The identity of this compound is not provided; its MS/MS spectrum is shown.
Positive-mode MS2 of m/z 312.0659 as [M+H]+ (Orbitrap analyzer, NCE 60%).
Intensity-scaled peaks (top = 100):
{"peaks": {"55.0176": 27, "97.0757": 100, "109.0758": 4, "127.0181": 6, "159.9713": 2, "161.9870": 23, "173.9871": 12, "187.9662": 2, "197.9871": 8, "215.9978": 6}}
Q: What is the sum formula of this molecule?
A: C14H15Cl2N3O
Q: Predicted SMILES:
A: Cc1cc(C)n(CCC(=O)Nc2cc(Cl)cc(Cl)c2)n1
